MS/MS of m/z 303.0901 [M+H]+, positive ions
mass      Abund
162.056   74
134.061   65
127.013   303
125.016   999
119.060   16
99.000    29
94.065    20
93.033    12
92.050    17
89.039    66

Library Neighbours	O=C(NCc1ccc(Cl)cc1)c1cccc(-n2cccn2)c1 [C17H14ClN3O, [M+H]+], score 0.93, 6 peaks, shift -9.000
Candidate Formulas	C11H18ClF3N2S (-1.0 ppm), C7H17ClFN6O2P (+1.7 ppm), C16H15ClN2O2 (+2.0 ppm), C11H15ClF4N2O (+6.4 ppm), C11H17F3O4S (+9.5 ppm); 55 CHNOPSFCl formulas within 10 ppm
Formula	C16H15ClN2O2
Diagnostic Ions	125.016 = chlorobenzyl
Rdbe	10
Smiles	CC(=O)Nc1cccc(C(=O)NCc2cccc(Cl)c2)c1
Name	N-[(3-chlorophenyl)methyl]-3-acetamidobenzamide
Instrument	Bruker timsTOF Pro 2
Collision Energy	40 eV
Ccs	175.3
